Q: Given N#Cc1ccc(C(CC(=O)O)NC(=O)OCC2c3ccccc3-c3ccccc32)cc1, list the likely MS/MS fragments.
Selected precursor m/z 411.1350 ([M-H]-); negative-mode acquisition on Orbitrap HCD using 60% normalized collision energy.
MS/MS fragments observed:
128.051,100% "C9H6N-"
41.998,72% "CNO-"
102.035,15% "C7H4N-"
143.062,5% "C9H7N2-"
145.077,4% "C9H9N2-"
189.067,3% "C10H9N2O2-"
172.041,2% "C10H6NO2-"
